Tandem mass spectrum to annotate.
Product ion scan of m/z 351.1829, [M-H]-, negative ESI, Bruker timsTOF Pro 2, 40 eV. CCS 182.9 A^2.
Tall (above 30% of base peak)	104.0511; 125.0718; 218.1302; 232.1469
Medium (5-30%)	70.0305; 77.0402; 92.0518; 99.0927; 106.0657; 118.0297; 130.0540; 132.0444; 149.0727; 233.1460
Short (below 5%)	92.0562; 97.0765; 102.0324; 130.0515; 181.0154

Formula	C20H24N4O2
Smiles	c1ccc(CNC(=O)NC2CCN(C(=O)Nc3ccccc3)CC2)cc1
